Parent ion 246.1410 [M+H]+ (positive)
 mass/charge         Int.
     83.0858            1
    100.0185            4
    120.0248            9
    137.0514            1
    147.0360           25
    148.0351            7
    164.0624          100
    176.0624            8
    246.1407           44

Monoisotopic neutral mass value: 245.1328
Elemental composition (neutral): C14H16FN3
What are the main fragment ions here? 176.0624 C9H7FN3+, 164.0624 C8H7FN3+, 147.0360 C8H4FN2+
Suggested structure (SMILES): CCC(Nc1ncnc2ccc(F)cc12)C1CC1
MS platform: Bruker timsTOF Pro 2
CE: 20/40/60 eV combined
